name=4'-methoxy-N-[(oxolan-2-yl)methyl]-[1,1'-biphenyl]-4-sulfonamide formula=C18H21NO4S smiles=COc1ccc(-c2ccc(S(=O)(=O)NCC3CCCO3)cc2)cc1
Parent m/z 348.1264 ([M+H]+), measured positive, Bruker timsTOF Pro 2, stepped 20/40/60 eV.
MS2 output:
30-100%: 84.081 [C5H10N+]; 140.063 [C11H8+]; 168.058 [C12H8O+]; 183.081 [C13H11O+]; 199.076
5-30%: 139.055 [C11H7+]; 152.063 [C12H8+]; 171.081 [C12H11O+]; 247.043 [C13H11O3S+]; 348.126 [C18H22NO4S+]
0-5%: 128.062; 231.048 [C13H11O2S+]
